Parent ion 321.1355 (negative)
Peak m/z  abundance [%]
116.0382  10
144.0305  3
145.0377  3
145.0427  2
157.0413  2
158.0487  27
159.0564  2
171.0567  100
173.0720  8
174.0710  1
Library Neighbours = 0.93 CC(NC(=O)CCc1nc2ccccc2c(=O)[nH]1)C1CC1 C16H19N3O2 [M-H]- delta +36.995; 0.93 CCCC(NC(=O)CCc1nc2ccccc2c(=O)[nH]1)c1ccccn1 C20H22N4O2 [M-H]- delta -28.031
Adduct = [M-H]-
Formula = C18H18N4O2
Smiles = c1ccc(C(C)NC(=O)CCc2nc3ccccc3c(=O)[nH]2)nc1
Name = 3-(4-oxo-3,4-dihydroquinazolin-2-yl)-N-[1-(pyridin-2-yl)ethyl]propanamide
Instrument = Bruker timsTOF Pro 2
Collision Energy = 60 eV
Ccs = 176.8
